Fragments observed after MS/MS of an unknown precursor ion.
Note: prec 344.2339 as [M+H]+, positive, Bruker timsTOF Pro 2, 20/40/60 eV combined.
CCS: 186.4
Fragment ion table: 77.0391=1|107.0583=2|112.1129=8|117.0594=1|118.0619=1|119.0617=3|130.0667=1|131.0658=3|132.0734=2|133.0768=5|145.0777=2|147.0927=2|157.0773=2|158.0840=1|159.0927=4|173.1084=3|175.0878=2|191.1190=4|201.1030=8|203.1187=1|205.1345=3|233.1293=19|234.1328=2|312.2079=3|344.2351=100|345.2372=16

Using [M+H]+, the arithmetic 344.2339 - 1.0073 gives 343.2266 Da for M.
Searched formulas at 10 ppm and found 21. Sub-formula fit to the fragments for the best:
C20H29N3O2 +1.9 ppm, 67%
C10H27F2N9O2 +3.0 ppm, 52%
C15H30ClN7 +4.4 ppm, 38%
C13H26FN9O +6.4 ppm, 50%
C16H25N9 +9.7 ppm, 34%
The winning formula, C20H29N3O2, shows a +1.9 ppm deviation and RDBE 8.
Identify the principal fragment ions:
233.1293 C13H17N2O2+, loss of C7H13N
201.1030 C12H13N2O+, loss of C8H17NO
191.1190 C11H15N2O+, loss of C9H15NO
133.0768 C8H9N2+, loss of C12H21NO2
112.1129 C7H14N+, loss of C13H16N2O2
Pieces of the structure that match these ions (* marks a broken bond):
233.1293 *C(=O)C1C2CCC1(c1ccnn1CCOC)C2
201.1030 *CCn1nccc1C12CCC(C1)C2C(*)=O
112.1129 *N1CCC2(CC1)CC2
Conclusion: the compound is COCCn1nccc1C12CCC(C1)C2C(=O)N1CCC2(CC1)CC2, formula C20H29N3O2.
